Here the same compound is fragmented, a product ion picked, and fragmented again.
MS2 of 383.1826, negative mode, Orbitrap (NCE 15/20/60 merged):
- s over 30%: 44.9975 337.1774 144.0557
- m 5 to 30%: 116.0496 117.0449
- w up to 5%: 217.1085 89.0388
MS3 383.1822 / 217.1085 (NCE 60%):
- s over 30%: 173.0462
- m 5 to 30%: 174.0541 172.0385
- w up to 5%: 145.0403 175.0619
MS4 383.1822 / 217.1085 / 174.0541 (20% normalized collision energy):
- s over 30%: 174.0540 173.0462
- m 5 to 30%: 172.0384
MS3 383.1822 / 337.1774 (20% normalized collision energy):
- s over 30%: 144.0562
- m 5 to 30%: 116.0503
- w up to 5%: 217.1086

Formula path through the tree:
C19H23N6O3-, minus C8H10N2O2 gives C11H13N4O-, minus C3H7 gives C8H6N4O-
C19H23N6O3-, minus CH2O2 gives C18H21N6O-
- The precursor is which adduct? [M+HCOO]-
- What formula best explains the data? C18H22N6O
- SMILES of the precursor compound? Cc1c(C(=O)NCCn2cc(-c3ccccc3)nn2)cnn1C(C)C
